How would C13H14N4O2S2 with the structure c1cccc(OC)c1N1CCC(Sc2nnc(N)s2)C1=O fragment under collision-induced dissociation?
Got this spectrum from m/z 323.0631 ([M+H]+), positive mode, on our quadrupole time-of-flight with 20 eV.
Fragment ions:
102.0127(7%) | 136.0764(5%) | 222.0592(100%) | 289.0763(17%) | 323.0639(52%).
